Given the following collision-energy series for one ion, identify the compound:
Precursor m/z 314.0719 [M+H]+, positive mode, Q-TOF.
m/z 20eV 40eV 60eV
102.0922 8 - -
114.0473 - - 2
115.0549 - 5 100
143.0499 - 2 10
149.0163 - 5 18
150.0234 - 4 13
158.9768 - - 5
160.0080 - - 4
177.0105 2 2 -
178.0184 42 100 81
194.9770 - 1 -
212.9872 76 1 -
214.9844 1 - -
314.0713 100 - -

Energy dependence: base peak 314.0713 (C15H18Cl2NO2+) at low CE -> 115.0549 (C9H7+) at high CE.
fragments	212.9872 C10H7Cl2O+, 150.0234 C9H7Cl+, 149.0163 C9H6Cl+, 115.0549 C9H7+
formula	C15H17Cl2NO2
smiles	c1(Cl)c(Cl)cccc1C1CC1C(=O)NCC1CCOC1
name	2-(2,3-dichlorophenyl)-N-[(oxolan-3-yl)methyl]cyclopropane-1-carboxamide
